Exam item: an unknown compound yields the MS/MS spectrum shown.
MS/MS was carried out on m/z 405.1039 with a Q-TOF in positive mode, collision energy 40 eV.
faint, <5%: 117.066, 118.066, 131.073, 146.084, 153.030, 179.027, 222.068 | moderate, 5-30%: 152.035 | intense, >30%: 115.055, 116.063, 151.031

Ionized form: [M+H]+. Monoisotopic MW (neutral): 404.0961. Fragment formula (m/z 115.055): C9H7+. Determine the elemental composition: C20H21ClN2O3S. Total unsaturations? 11. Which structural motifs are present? amide; aniline nitrogen; sulfonamide; benzene ring; aryl chloride. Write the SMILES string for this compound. CS(=O)(=O)N1CCN(C(=O)C2(c3cccc(Cl)c3)CC2)Cc2ccccc21.
